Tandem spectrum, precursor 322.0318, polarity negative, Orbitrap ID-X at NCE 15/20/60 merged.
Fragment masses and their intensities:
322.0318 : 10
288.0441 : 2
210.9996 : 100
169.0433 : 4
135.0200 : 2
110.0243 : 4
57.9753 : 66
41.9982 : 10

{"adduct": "[M-H]-", "formula": "C13H13N3O3S2", "smiles": "Cc1sc(NC(=S)NC(=O)c2ccco2)c(C(N)=O)c1C", "name": "N-[(3-carbamoyl-4,5-dimethylthiophen-2-yl)carbamothioyl]furan-2-carboxamide"}
